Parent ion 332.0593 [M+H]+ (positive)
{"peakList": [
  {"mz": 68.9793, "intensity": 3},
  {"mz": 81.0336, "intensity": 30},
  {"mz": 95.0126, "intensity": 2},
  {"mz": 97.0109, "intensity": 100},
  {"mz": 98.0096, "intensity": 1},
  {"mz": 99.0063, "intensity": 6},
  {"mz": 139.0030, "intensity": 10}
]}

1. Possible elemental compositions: C16H13NO5S (+1.8 ppm), C18H15Cl2NO (-3.2 ppm), C13H11F2NO7 (+5.0 ppm), C9H13F3N3O5P (-7.5 ppm); 86 CHNOPSFCl formulas within 10 ppm
2. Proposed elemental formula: C16H13NO5S
3. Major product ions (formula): 139.0030 C6H3O4+, 97.0109 C5H5S+, 81.0336 C5H5O+
4. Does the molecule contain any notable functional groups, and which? carboxylic acid, amide, furan, thiophene
5. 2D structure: O=C(O)c1ccc(C(=O)N(Cc2ccco2)Cc2cccs2)o1
6. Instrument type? Bruker timsTOF Pro 2
7. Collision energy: 60 eV
8. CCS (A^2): 171.0
